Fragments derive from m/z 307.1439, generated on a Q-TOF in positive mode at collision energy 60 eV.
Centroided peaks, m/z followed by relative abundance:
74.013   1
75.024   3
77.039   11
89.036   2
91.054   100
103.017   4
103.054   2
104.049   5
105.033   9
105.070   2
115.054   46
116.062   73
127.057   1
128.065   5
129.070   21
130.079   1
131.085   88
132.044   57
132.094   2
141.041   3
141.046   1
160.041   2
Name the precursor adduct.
[M+H]+
Annotate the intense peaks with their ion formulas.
131.085 C10H11+, 116.062 C9H8+, 91.054 C7H7+
Which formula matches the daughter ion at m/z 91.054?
C7H7+
Provide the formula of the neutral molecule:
C19H18N2O2
Report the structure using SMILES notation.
Cc1ccc2c(c1)CCC2NC(=O)c1cccc2c1CNC2=O
